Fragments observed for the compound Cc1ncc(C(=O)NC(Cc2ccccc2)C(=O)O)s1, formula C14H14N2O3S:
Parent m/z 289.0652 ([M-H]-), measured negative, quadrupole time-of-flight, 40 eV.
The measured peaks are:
83.992 5 C3H2NS-
91.054 21 C7H7-
91.057 5
98.007 100 C4H4NS-
103.055 2 C8H7-
111.987 11 C4H2NOS-
112.994 26 C4H3NOS-
118.065 2 C8H8N-
119.050 3 C8H7O-
146.060 5 C9H8NO-
Ion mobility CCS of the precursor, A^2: 168.6
